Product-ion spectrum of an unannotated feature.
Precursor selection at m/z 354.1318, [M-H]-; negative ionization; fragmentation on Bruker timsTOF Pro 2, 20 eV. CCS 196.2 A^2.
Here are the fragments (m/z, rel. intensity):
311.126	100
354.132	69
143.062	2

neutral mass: 355.1393
precursor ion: C16H16N7O3-
fragments: 311.126 C15H15N6O2-
neutral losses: CHNO (isocyanic acid) to 311.126
formula: C16H17N7O3
rdbe: 12
groups: amide; benzene ring; pyrazole
smiles: NC(=O)c1cc(C(=O)NCCCc2nc(=O)[nH][nH]2)nn1-c1ccccc1
